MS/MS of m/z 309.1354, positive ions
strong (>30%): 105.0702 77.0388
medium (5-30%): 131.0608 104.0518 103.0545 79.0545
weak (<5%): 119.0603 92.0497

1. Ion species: [M+H]+
2. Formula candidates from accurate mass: C14H25FO2S2 (+0.4 ppm), C11H22Cl2N6 (-0.6 ppm), C17H16N4O2 (+2.6 ppm); 36 CHNOPSFCl formulas within 10 ppm
3. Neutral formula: C17H16N4O2
4. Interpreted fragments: 105.0702 C8H9+; 103.0545 C8H7+; 79.0545 C6H7+; 77.0388 C6H5+
5. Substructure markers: 77.0388 = phenyl
6. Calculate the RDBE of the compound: 12
7. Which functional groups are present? ester; benzene ring
8. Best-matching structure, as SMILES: CC(C(=O)OCc1nnnn1-c1ccccc1)c1ccccc1
9. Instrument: Bruker timsTOF Pro 2
10. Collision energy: 60 eV
11. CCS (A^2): 167.6
